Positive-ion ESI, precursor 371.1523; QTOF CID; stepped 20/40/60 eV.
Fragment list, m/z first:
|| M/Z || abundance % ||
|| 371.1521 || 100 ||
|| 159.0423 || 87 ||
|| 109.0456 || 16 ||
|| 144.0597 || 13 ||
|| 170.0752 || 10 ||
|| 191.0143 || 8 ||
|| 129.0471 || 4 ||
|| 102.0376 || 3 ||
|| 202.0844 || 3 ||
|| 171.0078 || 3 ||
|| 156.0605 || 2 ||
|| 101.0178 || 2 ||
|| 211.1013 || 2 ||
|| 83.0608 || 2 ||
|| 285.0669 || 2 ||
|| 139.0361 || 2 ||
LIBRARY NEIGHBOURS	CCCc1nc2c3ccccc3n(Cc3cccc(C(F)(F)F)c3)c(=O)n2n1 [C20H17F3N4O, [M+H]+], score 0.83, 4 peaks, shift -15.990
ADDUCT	[M+H]+
CANDIDATE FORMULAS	C12H24F5N2O3P (+1.5 ppm), C17H21F3N4S (+3.0 ppm), C22H18N4O2 (+5.5 ppm), C14H19F5N4O2 (+6.0 ppm), C13H28Cl2N6S (-6.2 ppm); 87 CHNOPSFCl formulas within 10 ppm
FORMULA	C17H21F3N4S
SMILES	CC(C)c1nsc(N2CCN(Cc3ccc(C(F)(F)F)cc3)CC2)n1
